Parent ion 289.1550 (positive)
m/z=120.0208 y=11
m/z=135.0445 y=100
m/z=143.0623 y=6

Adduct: [M+H]+
Formula: C16H20N2O3
Fragments: 143.0623 C9H7N2+, 135.0445 C8H7O2+, 120.0208 C7H4O2+
Rdbe: 8
Smiles: COc1ccccc1C(=O)N1CCN(C(=O)C2CC2)CC1
Instrument: Bruker timsTOF Pro 2
Collision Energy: 40 eV
Ccs: 165.2
